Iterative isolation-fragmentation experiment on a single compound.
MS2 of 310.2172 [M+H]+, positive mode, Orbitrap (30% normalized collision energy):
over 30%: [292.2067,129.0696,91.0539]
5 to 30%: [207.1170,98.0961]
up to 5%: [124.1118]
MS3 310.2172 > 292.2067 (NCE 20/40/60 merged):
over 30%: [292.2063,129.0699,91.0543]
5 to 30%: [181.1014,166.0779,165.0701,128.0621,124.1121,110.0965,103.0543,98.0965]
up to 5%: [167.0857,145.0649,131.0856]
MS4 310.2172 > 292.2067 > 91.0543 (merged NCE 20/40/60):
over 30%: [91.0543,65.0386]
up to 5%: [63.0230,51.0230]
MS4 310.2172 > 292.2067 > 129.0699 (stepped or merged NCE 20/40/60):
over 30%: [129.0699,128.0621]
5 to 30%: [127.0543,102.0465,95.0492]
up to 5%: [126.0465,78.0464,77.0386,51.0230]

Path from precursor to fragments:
C21H28NO+ -(H2O)-> C21H26N+ -(C14H19N)-> C7H7+
C21H28NO+ -(H2O)-> C21H26N+ -(C11H17N)-> C10H9+
Q: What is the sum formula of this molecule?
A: C21H27NO
Q: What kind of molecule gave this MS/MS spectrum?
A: Benzenoids > Benzene and substituted derivatives > Diphenylmethanes
Q: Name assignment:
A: Diphenidol
Q: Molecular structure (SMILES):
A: OC(CCCN1CCCCC1)(c1ccccc1)c1ccccc1
